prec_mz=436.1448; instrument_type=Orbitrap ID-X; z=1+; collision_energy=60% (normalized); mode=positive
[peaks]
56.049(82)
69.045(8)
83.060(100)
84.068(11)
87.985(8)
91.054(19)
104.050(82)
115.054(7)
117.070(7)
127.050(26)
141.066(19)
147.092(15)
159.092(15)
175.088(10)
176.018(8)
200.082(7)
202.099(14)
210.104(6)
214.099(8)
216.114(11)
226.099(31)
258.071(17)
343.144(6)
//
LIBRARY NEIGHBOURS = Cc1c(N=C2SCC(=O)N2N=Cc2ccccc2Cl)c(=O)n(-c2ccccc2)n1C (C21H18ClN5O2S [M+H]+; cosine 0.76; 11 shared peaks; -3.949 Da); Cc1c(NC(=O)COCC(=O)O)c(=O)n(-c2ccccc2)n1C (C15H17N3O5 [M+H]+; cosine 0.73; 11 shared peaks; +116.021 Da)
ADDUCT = [M+H]+
FORMULA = C22H21N5O3S
SMILES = Cc1c(NC(=O)CSc2nnc(Cc3ccccc3)o2)c(=O)n(-c2ccccc2)n1C
